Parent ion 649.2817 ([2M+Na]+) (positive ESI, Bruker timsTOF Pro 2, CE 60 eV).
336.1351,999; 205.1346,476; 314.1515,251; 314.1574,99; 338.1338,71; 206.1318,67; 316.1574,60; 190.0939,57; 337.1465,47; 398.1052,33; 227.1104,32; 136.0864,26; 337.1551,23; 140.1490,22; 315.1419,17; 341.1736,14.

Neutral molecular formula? C14H23N3O3S
Any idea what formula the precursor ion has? C28H46N6NaO6S2+
Key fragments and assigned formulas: 336.1351 C14H23N3NaO3S+, 205.1346 C12H17N2O+
Propose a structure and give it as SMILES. CCS(=O)(=O)NC1CCCN(Cc2ccn(C)c(=O)c2)C1
Name: N-{1-[(1-methyl-2-oxo-1,2-dihydropyridin-4-yl)methyl]piperidin-3-yl}ethane-1-sulfonamide
